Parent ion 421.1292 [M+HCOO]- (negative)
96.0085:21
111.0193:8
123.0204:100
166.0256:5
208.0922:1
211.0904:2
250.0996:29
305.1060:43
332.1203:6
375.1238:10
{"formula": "C18H21ClN4O3", "smiles": "CC1(c2ccc(Cl)cc2)CCN(C(=O)NCc2cc(C(N)=O)no2)CC1", "instrument": "Bruker timsTOF Pro 2", "collision_energy": "40 eV", "ccs": "201.5"}
